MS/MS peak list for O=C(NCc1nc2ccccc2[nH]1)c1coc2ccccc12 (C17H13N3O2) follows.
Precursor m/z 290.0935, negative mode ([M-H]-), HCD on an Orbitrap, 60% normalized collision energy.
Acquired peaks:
mz,intensity
41.9983,100
117.0348,25
117.0459,23
133.0295,5
141.0463,3
144.0572,2
246.0808,3
